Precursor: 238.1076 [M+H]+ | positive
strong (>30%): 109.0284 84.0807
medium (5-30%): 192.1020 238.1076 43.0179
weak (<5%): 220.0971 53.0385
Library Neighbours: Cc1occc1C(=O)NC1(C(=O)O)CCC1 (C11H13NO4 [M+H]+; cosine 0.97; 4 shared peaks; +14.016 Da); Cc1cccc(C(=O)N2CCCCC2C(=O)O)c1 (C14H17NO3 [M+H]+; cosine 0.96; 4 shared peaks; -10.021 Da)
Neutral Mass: 237.1001
Candidate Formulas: C12H15NO4 (+0.9 ppm), C9H16FNO5 (-3.9 ppm), C7H16ClN5O2 (+4.5 ppm), C13H11N5 (-4.7 ppm); 5 CHNOPSFCl formulas within 5 ppm
Formula: C12H15NO4
Precursor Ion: C12H16NO4+
Fragments: 220.0971 C12H14NO3+, 192.1020 C11H14NO2+, 109.0284 C6H5O2+, 84.0807 C5H10N+, 43.0179 C2H3O+
Smiles: Cc1occc1C(=O)NC1(C(=O)O)CCCC1
Instrument: Orbitrap ID-X
Collision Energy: stepped or merged NCE 15/20/60
